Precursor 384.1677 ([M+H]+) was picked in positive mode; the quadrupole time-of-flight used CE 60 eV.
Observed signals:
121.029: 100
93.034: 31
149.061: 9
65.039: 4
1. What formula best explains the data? C19H21N5O4
2. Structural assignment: CCOc1ccc(C(=O)N2CCOCC2c2noc(-c3cnn(C)c3)n2)cc1
